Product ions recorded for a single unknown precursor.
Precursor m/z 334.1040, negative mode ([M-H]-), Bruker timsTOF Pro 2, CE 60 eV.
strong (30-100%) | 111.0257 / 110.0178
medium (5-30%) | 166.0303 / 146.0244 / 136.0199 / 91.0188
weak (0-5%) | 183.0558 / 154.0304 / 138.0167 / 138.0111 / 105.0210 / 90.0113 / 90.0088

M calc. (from [M-H]-): 334.1040 + 1.0073 = 335.1113 Da
Of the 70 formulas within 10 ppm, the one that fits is C16H18FN3O2S (+2.7 ppm, RDBE 9).
Formulas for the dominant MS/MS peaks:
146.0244 C8H4NO2-, loss of C8H13FN2S
136.0199 C7H3FNO-, loss of C9H14N2OS
111.0257 C6H4FO-, loss of C10H13N3OS
105.0210 C6H3NO-, loss of C10H14FN2OS
91.0188 C6H3O-, loss of C10H14FN3OS
The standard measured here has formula C16H18FN3O2S and structure N(CCc1csc(N2CCCC2)n1)C(=O)c1ccc(O)cc1F.
